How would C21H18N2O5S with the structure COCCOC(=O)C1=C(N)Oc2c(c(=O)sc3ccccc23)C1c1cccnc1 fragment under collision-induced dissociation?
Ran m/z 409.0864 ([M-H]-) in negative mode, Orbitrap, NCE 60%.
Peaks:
```
65.9978   100 C3NO-
177.0002   9 C9H5O2S-
149.0054   7 C8H5OS-
133.0106   7 C8H5S-
142.0498   5 C6H8NO3-
97.9931   3
```
